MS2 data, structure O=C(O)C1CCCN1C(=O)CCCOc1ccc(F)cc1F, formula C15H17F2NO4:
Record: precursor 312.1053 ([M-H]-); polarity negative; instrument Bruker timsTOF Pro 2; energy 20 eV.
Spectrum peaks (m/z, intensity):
129.015 100
114.056 55
312.105 44
182.082 12
CCS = 170.2
